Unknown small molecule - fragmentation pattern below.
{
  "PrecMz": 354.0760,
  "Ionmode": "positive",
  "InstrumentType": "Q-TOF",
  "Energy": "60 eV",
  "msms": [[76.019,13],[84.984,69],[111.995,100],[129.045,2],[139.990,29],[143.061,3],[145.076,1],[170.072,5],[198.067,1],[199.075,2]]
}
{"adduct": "[M+H]+", "neutral_mass": "353.0680", "precursor_ion": "C17H13ClN5O2+", "formula": "C17H12ClN5O2", "groups": "benzene ring; pyridine; imidazole; aryl chloride", "smiles": "Cc1c[nH]c(=O)n1-c1cccc(-c2noc(-c3ccncc3Cl)n2)c1", "name": "1-{3-[5-(3-chloropyridin-4-yl)-1,2,4-oxadiazol-3-yl]phenyl}-5-methyl-2,3-dihydro-1H-imidazol-2-one"}
